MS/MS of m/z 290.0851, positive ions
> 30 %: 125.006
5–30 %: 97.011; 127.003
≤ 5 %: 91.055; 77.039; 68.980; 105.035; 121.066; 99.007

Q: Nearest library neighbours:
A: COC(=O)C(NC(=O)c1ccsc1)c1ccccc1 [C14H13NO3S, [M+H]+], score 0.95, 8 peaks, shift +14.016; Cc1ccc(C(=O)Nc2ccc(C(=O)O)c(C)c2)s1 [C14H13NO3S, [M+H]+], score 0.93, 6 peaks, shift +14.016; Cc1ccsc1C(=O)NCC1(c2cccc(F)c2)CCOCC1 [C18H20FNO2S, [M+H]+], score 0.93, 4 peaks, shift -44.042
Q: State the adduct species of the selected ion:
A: [M+H]+
Q: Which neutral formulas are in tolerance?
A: C15H15NO3S (+1.9 ppm), C12H13F2NO5 (+5.7 ppm), C8H15F3N3O3P (-8.6 ppm), C9H20ClNO5S (+9.5 ppm), C15H12FNO4 (+9.6 ppm); 36 CHNOPSFCl formulas within 10 ppm
Q: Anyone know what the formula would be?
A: C15H15NO3S
Q: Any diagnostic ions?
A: 91.055 = benzyl/tropylium, 77.039 = phenyl
Q: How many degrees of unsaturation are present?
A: 9
Q: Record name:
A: methyl 2-[(5-methylthiophen-2-yl)formamido]-2-phenylacetate
Q: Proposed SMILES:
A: O(C)C(=O)C(NC(=O)c1ccc(C)s1)c1ccccc1
Q: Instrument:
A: Bruker timsTOF Pro 2
Q: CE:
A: 60 eV
Q: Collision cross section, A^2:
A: 163.4
